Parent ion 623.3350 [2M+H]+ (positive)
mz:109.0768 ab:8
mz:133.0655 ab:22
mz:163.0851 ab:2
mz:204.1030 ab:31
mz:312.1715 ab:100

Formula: C18H21N3O2
Precursor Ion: C36H43N6O4+
Fragments: 312.1715 C18H22N3O2+; 204.1030 C12H14NO2+; 133.0655 C9H9O+; 109.0768 C6H9N2+
Smiles: c1ccncc1CNC(=O)CCNC(=O)c1cc(C)cc(C)c1
Instrument: Bruker timsTOF Pro 2
Collision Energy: 40 eV
Ccs: 230.8
